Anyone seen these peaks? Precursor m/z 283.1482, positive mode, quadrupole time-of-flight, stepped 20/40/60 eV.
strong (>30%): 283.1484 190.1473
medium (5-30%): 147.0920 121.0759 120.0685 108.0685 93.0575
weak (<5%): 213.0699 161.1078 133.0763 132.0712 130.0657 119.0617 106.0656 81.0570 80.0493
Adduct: [M+H]+
Monoisotopic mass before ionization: 282.1402
Annotated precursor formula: C14H23N2O2S+
Formula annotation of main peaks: 213.0699 C9H13N2O2S+; 190.1473 C12H18N2+; 147.0920 C9H11N2+; 133.0763 C8H9N2+; 121.0759 C7H9N2+; 120.0685 C7H8N2+; 108.0685 C6H8N2+; 93.0575 C6H7N+
What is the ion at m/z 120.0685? C7H8N2+
Anyone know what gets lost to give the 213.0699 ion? C5H10
Molecular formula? C14H22N2O2S
Sum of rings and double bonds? 5
Which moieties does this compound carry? aniline nitrogen; sulfonamide; benzene ring
Annotation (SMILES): CCS(=O)(=O)Nc1cccc(N2CCCCCC2)c1
